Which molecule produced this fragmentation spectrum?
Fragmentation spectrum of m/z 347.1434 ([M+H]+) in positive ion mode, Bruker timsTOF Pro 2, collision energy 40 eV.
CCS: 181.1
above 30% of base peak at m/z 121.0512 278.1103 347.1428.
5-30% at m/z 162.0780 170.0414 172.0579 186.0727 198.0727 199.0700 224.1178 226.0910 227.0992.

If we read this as [M+H]+, the neutral should be 347.1434 - 1.0073 = 346.1361 Da.
Of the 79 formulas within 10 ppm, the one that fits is C16H16F2N6O (+2.2 ppm, RDBE 11).
Going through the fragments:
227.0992 C11H13F2N2O+, loss of C5H4N4
199.0700 C9H9F2N2O+, loss of C7H8N4
198.0727 C10H10F2NO+, loss of C6H7N5
186.0727 C9H10F2NO+, loss of C7H7N5
172.0579 C8H8F2NO+, loss of C8H9N5
170.0414 C8H6F2NO+, loss of C8H11N5
121.0512 C5H5N4+, loss of C11H12F2N2O
Suggested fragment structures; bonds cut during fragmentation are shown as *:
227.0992 *N1CCN(c2cccc(OC(F)F)c2)CC1
121.0512 *c1ccc2nncn2n1
Match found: C16H16F2N6O / c1cc(OC(F)F)cc(N2CCN(c3ccc4nncn4n3)CC2)c1
